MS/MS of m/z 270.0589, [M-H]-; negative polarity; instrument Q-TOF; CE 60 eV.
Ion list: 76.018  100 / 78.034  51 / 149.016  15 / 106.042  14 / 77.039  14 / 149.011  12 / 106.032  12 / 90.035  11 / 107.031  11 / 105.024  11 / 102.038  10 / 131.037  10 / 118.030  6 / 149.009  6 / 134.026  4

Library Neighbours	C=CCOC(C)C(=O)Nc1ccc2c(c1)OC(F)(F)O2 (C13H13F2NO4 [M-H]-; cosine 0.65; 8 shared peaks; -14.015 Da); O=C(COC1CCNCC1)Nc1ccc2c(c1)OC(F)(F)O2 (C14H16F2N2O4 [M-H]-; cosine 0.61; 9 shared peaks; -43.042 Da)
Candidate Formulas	C7H17N3O4S2 (+0.5 ppm), C12H11F2NO4 (+2.1 ppm), C13H7F2N5 (-2.9 ppm), C9H19Cl2N3S (-5.5 ppm); 28 CHNOPSFCl formulas within 10 ppm
Formula	C12H11F2NO4
Smiles	N(C(=O)C1CCCO1)c1ccc2c(c1)OC(F)(F)O2
